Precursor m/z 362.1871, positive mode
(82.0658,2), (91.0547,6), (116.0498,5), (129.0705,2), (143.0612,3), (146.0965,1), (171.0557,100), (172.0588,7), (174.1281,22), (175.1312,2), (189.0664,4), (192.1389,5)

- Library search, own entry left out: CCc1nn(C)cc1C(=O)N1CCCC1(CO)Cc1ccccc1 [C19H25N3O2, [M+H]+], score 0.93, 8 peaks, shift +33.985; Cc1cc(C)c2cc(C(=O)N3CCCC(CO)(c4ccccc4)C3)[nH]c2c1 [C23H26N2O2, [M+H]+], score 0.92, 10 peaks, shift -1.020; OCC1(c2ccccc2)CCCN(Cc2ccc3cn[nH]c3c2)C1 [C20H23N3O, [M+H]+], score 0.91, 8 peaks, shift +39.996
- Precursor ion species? [M+H]+
- exact_mass_neutral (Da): 361.1790
- Give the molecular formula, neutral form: C22H23N3O2
- What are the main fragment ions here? 192.1389 C12H18NO+, 189.0664 C10H9N2O2+, 174.1281 C12H16N+, 171.0557 C10H7N2O+, 143.0612 C9H7N2+, 91.0547 C7H7+
- Identify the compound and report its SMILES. O=C(c1c[nH]c(-c2ccccc2)n1)N1CCCC(CO)(c2ccccc2)C1
- Instrument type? Bruker timsTOF Pro 2
- Collision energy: 40 eV
- Collision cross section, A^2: 186.6
